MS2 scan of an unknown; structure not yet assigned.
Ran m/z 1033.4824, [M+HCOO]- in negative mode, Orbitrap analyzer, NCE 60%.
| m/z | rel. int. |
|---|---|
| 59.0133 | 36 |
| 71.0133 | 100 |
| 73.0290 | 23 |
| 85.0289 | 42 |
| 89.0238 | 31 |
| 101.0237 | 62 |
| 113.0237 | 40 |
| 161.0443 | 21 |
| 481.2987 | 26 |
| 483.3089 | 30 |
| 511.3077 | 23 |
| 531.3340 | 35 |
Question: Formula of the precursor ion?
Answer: C49H77O23-
Question: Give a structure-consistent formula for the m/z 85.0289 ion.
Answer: C4H5O2-
Question: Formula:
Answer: C48H76O21
Question: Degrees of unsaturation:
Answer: 11
Question: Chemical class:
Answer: Prenol lipids
Question: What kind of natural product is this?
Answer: Terpenoids / Triterpenoids / Oleanane triterpenoids
Question: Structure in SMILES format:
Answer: COC(=O)C1(C)CCC2(C(=O)OC3OC(CO)C(O)C(O)C3O)CCC3(C)C(=CCC4C5(C)CC(O)C(OC6OCC(OC7OC(CO)C(O)C(O)C7O)C(O)C6O)C(C)(CO)C5CCC43C)C2C1
Question: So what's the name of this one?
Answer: Esculentoside H
Question: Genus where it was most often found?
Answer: Phytolacca
